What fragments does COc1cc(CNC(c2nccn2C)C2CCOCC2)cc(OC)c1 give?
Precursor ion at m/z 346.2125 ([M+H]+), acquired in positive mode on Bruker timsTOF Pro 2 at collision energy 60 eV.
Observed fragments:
- +++, >30%: 149.108, 147.092, 151.077, 83.061, 133.077, 95.061
- ++, 5-30%: 134.084, 96.069
CCS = 180.2
